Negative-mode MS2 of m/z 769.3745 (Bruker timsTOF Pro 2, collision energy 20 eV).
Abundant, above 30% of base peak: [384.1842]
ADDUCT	[2M-H]-
FORMULA	C20H24FN5O2
RDBE	11
